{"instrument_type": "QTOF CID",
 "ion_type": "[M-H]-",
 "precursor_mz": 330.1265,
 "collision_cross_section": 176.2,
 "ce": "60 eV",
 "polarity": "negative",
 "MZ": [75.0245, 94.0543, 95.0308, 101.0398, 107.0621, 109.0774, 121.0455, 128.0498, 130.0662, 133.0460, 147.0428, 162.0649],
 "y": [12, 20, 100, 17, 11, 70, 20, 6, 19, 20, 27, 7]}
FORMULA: C17H18FN3O3
SMILES: O=C(c1c(C)nn(C)c1C)N1CCc2c(F)ccc(C(=O)O)c2C1
